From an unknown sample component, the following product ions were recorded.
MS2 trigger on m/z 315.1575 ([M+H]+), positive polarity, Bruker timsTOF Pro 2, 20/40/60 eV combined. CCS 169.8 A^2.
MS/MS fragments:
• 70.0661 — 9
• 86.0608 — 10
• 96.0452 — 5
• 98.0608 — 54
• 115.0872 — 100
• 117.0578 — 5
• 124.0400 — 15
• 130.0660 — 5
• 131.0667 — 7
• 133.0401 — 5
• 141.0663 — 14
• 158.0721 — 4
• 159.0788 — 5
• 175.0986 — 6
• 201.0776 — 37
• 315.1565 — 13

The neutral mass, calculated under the [M+H]+ assumption, is 315.1575 - 1.0073 = 314.1502 Da.
10 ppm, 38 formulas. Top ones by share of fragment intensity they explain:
C15H18N6O2 +3.5 ppm, 100%
C10H19ClN10 +6.2 ppm, 99%
C14H22N2O6 +7.8 ppm, 93%
C10H16F2N10 -8.0 ppm, 90%
Fragment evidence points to C15H18N6O2; deviation +3.5 ppm, 10 rings plus double bonds.
Fragment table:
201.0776 C10H9N4O+, loss of C5H10N2O
141.0663 C6H9N2O2+, loss of C9H10N4
124.0400 C6H6NO2+, loss of C9H13N5
115.0872 C5H11N2O+, loss of C10H8N4O
98.0608 C5H8NO+, loss of C10H11N5O
Structural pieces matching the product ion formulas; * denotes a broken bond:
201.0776 *C(=O)NCc1ccnc(-n2cccn2)c1
141.0663 *C(=O)N1CCC(C(N)=O)C1
124.0400 *C(=O)C1CCN(C(*)=O)C1
115.0872 *N1CCC(C(N)=O)C1
ID: NC(=O)C1CCN(C(=O)NCc2ccnc(-n3cccn3)c2)C1  FORMULA: C15H18N6O2
